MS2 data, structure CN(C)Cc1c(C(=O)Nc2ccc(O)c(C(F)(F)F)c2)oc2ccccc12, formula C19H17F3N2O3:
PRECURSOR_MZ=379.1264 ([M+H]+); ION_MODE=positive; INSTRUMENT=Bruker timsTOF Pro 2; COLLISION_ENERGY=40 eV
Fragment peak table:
216.027 (100), 334.069 (69), 314.063 (41), 286.068 (28), 196.021 (23), 306.074 (15), 168.026 (12), 266.062 (9), 271.056 (6), 294.057 (5), 248.070 (5), 188.032 (5), 159.044 (5), 131.050 (4), 258.073 (4), 238.065 (4)
Ion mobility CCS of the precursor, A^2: 190.5
